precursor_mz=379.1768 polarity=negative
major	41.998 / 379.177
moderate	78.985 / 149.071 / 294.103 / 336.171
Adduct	[M-H]-
Neutral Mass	380.1848
Candidate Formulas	C21H24N4O3 (-2.0 ppm), C21H27ClF2N2 (+2.6 ppm), C13H26ClFN8O2 (-2.8 ppm); 35 CHNOPSFCl formulas within 5 ppm
Formula	C21H24N4O3
Neutral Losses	CHNO (isocyanic acid) to 336.171
Groups	amide; lactam; urea; benzene ring
Smiles	NC(=O)NCc1ccc(C(=O)NCC2CC(=O)N(Cc3ccccc3)C2)cc1
Instrument	Orbitrap ID-X
Collision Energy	NCE 30%
